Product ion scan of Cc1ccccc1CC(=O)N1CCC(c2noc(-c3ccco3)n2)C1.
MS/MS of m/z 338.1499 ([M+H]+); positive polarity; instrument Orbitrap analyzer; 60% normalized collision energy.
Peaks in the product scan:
strong (>30%): 105.070 [C8H9+] 110.035 160.051 [C8H6N3O+]
medium (5-30%): 69.033 [C4H5O+] 95.013 95.060 [C5H7N2+] 178.061 [C8H8N3O2+] 206.093 [C10H12N3O2+]
weak (<5%): 68.049 [C4H6N+] 79.054 [C6H7+] 113.071 135.092 [C8H11N2+]
